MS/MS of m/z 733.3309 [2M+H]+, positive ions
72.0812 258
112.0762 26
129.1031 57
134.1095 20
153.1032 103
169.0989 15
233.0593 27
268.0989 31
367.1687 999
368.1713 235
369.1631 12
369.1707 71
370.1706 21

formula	C18H26N2O4S
fragments	367.1687 C18H27N2O4S+; 153.1032 C8H13N2O+; 72.0812 C4H10N+
groups	amide, sulfone, benzene ring, pyrrolidine
smiles	Cc1cc(C)c(C)c(S(=O)(=O)CC(=O)NCC(=O)N2CCCC2)c1C
instrument	Bruker timsTOF Pro 2
collision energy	stepped 20/40/60 eV
ccs	274.8
